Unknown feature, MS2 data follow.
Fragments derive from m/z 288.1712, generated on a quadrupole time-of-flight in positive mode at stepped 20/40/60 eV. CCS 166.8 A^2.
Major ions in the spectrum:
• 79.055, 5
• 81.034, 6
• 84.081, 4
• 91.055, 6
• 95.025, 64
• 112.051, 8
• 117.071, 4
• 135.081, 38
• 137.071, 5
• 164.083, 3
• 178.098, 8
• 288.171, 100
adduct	[M+H]+
formula	C16H21N3O2
smiles	CCCn1nccc1C(=O)N1CCCCC1c1ccco1
